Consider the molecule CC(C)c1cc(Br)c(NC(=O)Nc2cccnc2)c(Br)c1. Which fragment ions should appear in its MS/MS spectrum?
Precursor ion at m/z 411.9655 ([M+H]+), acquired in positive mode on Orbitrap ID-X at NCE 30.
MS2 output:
411.9673 ... 21, 121.0395 ... 1000, 95.0602 ... 105
